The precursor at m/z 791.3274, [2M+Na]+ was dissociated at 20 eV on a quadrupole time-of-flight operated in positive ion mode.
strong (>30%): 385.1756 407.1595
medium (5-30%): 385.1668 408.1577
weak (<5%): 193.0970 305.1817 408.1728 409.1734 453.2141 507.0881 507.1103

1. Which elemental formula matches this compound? C21H24N2O5
2. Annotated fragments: 193.0970 C10H13N2O2+
3. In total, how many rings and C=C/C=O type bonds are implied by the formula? 11
4. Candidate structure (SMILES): COc1cccc(C(C)(CC(=O)O)NC(=O)c2cc3c([nH]c2=O)CCCC3)c1
